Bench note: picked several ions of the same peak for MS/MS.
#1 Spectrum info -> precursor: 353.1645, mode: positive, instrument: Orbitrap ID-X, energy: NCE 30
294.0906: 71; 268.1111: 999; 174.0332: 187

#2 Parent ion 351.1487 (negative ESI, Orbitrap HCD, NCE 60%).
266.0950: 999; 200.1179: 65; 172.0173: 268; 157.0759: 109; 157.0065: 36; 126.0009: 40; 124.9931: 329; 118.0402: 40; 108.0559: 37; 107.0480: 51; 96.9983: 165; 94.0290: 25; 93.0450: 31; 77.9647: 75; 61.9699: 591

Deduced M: 352.1572 from 353.1645 as [M+H]+, 352.1560 from 351.1487 as [M-H]-.
- what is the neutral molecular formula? C16H24N4O3S
- Major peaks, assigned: from the [M-H]- precursor, 172.0173 C5H6N3O2S-; 126.0009 C5H4NOS-; 96.9983 C4H3NS-; 77.9647 NO2S-; 61.9699 NOS-
- What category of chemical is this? Lipids and lipid-like molecules > Prenol lipids > Monoterpenoids
- Suggested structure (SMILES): CC(C)NC(=O)NS(=O)(=O)c1cnccc1NC1CC2CCC1C2
